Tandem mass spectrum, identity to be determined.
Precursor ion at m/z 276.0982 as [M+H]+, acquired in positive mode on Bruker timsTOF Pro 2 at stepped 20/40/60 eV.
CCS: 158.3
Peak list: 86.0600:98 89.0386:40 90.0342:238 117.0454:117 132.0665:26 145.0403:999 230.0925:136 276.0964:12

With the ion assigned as [M+H]+, the free molecule has mass 276.0982 - 1.0073 = 275.0909.
Searched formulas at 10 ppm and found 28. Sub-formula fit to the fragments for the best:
C13H13N3O4 +1.2 ppm, 100%
C11H18NO5P -4.9 ppm, 100%
C11H10FN7O -7.9 ppm, 98%
C12H16F2NO2P +8.2 ppm, 98%
Tied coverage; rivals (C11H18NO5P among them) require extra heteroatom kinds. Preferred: C13H13N3O4, +1.2 ppm, RDBE 9.
The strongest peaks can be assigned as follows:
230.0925 C12H12N3O2+, loss of formic acid (or H2O + CO) (CH2O2)
145.0403 C8H5N2O+, loss of C5H9NO3
117.0454 C7H5N2+, loss of C6H9NO4
86.0600 C4H8NO+, loss of C9H6N2O3
Parts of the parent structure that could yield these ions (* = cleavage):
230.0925 *C1COCCN1C(=O)c1n[nH]c2ccccc12
145.0403 *C(=O)c1n[nH]c2ccccc12
117.0454 *c1n[nH]c2ccccc12
86.0600 *C1COCCN1*
These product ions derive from N1(C(=O)c2n[nH]c3ccccc23)CCOCC1C(=O)O, molecular formula C13H13N3O4.
